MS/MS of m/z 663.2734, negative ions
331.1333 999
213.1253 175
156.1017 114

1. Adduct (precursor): [2M-H]-
2. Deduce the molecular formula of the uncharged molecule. C14H24N2O5S
3. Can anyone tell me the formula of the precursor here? C28H47N4O10S2-
4. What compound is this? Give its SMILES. CN(C(=O)N1CCC(CCC(=O)O)CC1)C1CCS(=O)(=O)C1
5. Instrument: Bruker timsTOF Pro 2
6. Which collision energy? 40 eV
7. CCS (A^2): 249.4
